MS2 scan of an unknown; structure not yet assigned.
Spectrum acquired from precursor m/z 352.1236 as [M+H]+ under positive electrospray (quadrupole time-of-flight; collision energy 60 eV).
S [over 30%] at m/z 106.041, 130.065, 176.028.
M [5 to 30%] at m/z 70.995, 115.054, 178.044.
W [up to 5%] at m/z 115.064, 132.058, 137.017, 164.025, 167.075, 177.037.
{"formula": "C18H17N5OS", "rdbe": "13", "groups": "amide, tertiary amine, benzene ring, thiazole, pyrimidine", "smiles": "NC(=O)C1Cc2ccccc2CN1Cc1csc(-c2ncccn2)n1"}
